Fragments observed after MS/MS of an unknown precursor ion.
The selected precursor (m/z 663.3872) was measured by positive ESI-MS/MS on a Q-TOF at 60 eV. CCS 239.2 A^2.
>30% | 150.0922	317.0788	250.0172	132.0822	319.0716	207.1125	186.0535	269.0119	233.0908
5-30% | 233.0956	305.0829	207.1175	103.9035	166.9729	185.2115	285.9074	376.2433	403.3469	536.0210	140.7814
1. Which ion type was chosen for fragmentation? [2M+H]+
2. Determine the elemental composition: C18H25N3O3
3. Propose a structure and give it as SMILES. c1ccc2c(c1)N(C(=O)CNC(=O)NC1CCCCC1)CC2CO
